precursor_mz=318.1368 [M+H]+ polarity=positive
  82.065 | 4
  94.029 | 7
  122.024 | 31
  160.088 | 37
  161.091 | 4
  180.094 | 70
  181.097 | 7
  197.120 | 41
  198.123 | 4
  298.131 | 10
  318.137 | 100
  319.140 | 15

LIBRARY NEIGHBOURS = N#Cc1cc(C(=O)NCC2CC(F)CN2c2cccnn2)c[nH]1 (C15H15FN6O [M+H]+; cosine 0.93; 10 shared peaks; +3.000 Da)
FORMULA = C15H16FN5O2
SMILES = O=C(NCC1CC(F)CN1c1cccnn1)c1ccc(O)nc1
INSTRUMENT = Bruker timsTOF Pro 2
COLLISION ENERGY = stepped 20/40/60 eV
CCS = 173.3
